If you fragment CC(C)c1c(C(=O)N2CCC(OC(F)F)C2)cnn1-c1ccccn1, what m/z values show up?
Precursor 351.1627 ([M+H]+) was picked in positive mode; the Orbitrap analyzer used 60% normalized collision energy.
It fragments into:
(68.0491, 0.16) C4H6N+
(73.0445, 0.17) C4H6F+
(96.0441, 1.00) C5H6NO+
(143.0728, 0.29)
(145.0394, 0.23) C8H5N2O+
(145.0757, 0.18)
(159.0915, 0.23)
(169.0759, 0.19) C11H9N2+
(171.0790, 0.17) C10H9N3+
(186.1025, 0.58) C11H12N3+
(196.0867, 0.20) C12H10N3+
(214.0976, 0.71) C12H12N3O+
